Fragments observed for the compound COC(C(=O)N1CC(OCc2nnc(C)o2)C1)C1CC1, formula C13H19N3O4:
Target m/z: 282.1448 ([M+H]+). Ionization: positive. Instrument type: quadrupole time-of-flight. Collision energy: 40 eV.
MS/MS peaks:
196.0721   100%
110.0605   43%
85.0654   38%
81.0341   33%
111.0570   19%
82.0656   16%
82.0293   15%
97.0403   14%
80.0499   14%
136.0762   10%
138.0919   9%
108.0811   6%
94.0658   6%
96.0809   5%
179.0821   5%
83.0247   4%
84.0449   4%
99.0563   4%
98.0478   4%
98.0606   3%
